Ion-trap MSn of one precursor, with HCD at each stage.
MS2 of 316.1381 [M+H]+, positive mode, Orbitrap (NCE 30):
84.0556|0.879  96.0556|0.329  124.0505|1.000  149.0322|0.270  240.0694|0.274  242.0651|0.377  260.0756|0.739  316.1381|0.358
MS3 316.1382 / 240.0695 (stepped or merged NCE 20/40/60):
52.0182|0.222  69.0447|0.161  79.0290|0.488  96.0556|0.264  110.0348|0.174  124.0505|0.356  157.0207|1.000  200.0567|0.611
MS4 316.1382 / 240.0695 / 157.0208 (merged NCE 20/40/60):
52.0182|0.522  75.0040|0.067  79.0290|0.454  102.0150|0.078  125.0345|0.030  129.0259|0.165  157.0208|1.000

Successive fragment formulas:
C13H17F3N5O+, minus C4H9F gives C9H8F2N5O+, minus C3H5N3 gives C6H3F2N2O+
Q: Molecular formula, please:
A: C13H16F3N5O
Q: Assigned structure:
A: CCCCn1nccc1NC(=O)Cn1ccc(C(F)(F)F)n1
